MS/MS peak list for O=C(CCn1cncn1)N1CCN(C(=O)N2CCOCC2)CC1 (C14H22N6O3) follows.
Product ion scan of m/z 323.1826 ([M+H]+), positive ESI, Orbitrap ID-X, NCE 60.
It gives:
42.0336:10 55.0175:53 70.0283:100 113.0705:15 114.0545:81 124.0501:9 183.1126:13 254.1501:9
